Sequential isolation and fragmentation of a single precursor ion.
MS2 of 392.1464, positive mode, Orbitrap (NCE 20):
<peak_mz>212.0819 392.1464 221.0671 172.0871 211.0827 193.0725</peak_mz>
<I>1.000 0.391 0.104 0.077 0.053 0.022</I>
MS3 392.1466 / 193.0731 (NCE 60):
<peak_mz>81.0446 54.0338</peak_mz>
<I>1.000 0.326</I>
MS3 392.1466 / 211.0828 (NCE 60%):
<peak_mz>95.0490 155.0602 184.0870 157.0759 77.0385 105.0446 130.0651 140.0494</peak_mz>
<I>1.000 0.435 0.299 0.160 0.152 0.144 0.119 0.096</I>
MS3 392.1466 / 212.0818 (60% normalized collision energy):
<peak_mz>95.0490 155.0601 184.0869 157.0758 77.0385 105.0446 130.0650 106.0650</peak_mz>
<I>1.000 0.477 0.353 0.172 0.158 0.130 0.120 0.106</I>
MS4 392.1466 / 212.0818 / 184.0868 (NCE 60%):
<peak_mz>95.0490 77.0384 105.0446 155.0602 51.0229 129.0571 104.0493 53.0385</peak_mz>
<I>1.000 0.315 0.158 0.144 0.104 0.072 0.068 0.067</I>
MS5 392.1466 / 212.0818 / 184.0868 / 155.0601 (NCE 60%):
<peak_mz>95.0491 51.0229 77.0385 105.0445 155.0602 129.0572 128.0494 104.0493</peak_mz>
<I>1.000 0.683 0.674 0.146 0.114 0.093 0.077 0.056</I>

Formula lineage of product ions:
C19H18N7O3+, minus C11H9N3O gives C8H9N4O2+
C19H18N7O3+, minus C7H8N4O2 gives C12H10N3O+, minus CO gives C11H10N3+, minus CH3N gives C10H7N2+
ADDUCT	[M+H]+
FORMULA	C19H17N7O3
SMILES	Cn1c(=O)c2c(ncn2CC(=O)Nc2ccc(-c3ccccc3)nn2)n(C)c1=O
